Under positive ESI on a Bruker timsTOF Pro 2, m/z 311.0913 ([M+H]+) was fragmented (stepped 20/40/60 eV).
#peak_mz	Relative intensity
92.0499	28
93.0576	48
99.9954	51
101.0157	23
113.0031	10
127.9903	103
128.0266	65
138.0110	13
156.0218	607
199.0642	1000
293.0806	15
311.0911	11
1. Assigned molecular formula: C13H15ClN4O3
2. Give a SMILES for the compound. CCn1cc(Cl)cc1C(=O)NCCn1cnc(C(=O)O)c1
3. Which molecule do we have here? 1-{2-[(4-chloro-1-ethyl-1H-pyrrol-2-yl)formamido]ethyl}-1H-imidazole-4-carboxylic acid
